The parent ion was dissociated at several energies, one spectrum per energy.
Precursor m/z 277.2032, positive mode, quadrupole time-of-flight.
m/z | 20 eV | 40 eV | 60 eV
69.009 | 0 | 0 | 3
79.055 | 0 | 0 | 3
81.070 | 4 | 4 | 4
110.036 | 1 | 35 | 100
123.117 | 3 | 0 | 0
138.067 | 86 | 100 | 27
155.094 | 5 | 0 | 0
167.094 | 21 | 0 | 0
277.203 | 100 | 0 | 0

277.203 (C15H25N4O+) dominates at low energy and 110.036 (C4H4N3O+) at high energy.
Ionized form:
[M+H]+
Can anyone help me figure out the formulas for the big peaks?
167.094 C7H11N4O+, 138.067 C6H8N3O+, 110.036 C4H4N3O+
Which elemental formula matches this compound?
C15H24N4O
Known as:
6-(2-ethyl-5-methyl-2H-1,2,3-triazole-4-carbonyl)-9-methyl-6-azaspiro[3.5]nonane
2D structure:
CCn1nc(C)c(C(=O)N2CCC(C)C3(CCC3)C2)n1
